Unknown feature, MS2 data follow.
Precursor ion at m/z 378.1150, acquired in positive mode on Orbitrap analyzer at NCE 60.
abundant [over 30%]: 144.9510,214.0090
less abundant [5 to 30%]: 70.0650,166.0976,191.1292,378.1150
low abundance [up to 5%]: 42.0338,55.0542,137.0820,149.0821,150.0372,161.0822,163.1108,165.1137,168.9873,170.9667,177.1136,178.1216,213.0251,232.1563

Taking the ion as [M+H]+, the neutral mass is 378.1150 - 1.0073 = 377.1077 Da.
61 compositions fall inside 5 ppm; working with C17H20ClN5OS (0.0 ppm; RDBE 10).
Product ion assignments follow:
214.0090 C9H9ClNOS+, loss of C8H12N4
191.1292 C10H15N4+, loss of C7H6ClNOS
166.0976 C8H12N3O+, loss of C9H9ClN2S
150.0372 C8H8NS+, loss of C9H13ClN4O
144.9510 C5H2ClOS+, loss of C12H19N5
70.0650 C4H8N+, loss of C13H13ClN4OS
55.0542 C4H7+, loss of C13H14ClN5OS
Fragment-to-structure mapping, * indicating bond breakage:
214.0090 *CCN(CC*)C(=O)c1ccc(Cl)s1
144.9510 *C(=O)c1ccc(Cl)s1
55.0542 *CC(*)CC
Pretty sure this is 1-(5-CHLOROTHIOPHENE-2-CARBONYL)-4-{2-ETHYL-2H,3H-IMIDAZO[1,2-C]PYRIMIDIN-7-YL}PIPERAZINE, C17H20ClN5OS, SMILES CCC1CN2C=NC(N3CCN(C(=O)c4ccc(Cl)s4)CC3)=CC2=N1.
